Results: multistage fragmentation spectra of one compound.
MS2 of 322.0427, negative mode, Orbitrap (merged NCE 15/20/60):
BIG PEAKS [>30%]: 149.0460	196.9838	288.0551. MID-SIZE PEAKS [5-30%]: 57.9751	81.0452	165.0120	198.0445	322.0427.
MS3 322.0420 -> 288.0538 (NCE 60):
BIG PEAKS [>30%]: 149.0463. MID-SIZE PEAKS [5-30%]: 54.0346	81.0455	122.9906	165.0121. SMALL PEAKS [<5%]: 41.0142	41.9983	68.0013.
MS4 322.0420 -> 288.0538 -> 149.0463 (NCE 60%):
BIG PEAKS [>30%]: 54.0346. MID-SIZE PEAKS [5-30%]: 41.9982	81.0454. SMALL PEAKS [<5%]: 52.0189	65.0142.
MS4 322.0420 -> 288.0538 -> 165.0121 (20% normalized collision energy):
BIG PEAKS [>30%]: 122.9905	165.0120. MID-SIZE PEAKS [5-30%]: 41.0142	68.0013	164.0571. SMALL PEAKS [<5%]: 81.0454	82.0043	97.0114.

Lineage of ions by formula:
C12H12N5O2S2- -(H2S)-> C12H10N5O2S-
Precursor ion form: [M-H]-. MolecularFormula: C12H13N5O2S2. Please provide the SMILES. N(NC(=O)Cc1cccs1)C(=S)NC(=O)c1ccnn1C.
